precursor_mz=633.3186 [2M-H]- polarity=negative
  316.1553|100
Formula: C18H23NO4. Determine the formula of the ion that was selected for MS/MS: C36H45N2O8-. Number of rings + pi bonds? 8. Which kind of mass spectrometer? Bruker timsTOF Pro 2. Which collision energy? 20 eV. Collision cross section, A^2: 250.3.
